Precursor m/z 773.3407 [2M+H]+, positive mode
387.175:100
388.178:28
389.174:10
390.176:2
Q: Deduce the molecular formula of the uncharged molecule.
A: C21H26N2O3S
Q: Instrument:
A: Bruker timsTOF Pro 2
Q: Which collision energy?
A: 20 eV
Q: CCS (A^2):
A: 271.2
